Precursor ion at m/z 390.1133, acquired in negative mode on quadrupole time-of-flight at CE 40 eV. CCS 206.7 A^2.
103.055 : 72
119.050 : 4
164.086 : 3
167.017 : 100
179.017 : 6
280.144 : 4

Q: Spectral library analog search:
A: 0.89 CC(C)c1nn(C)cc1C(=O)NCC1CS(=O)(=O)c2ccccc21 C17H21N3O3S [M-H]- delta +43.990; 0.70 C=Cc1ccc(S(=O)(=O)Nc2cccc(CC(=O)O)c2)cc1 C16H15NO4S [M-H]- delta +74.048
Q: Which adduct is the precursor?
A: [M+HCOO]-
Q: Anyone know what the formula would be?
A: C17H19N3O3S
Q: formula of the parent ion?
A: C18H20N3O5S-
Q: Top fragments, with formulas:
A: 280.144 C17H18N3O-, 179.017 C9H7O2S-, 167.017 C8H7O2S-, 103.055 C8H7-
Q: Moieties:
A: amide; sulfone; benzene ring; pyrazole
Q: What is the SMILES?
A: Cn1cc(C(=O)NCC2CS(=O)(=O)c3ccccc32)c(C2CC2)n1
